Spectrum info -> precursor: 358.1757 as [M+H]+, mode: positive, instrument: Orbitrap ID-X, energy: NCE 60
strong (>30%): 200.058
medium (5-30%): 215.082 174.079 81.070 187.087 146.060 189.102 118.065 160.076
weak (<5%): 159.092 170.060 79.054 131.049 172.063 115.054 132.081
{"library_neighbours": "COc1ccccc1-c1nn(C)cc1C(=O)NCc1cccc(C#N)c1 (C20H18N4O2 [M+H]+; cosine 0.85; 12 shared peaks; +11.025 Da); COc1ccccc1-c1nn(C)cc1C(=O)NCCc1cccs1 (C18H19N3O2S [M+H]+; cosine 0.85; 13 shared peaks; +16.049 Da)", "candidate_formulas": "C19H23N3O4 (-1.2 ppm), C20H24FN3S (+2.6 ppm), C19H26ClF2NO (+3.7 ppm); 27 CHNOPSFCl formulas within 5 ppm", "formula": "C19H23N3O4", "smiles": "COc1ccccc1-c1nn(C)cc1C(=O)NC1CCC(C(=O)O)CC1"}
